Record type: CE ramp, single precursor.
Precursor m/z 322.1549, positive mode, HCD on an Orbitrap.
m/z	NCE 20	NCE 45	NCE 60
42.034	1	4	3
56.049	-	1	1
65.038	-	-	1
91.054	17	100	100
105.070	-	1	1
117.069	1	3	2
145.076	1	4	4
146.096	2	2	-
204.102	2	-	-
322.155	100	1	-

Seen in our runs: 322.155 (C19H20N3O2+) tops the low-energy scan, 91.054 (C7H7+) tops the high-energy scan.
Adduct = [M+H]+
Formula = C19H19N3O2
Smiles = c1nc2ccccc2n1C1CN(C(=O)COCc2ccccc2)C1
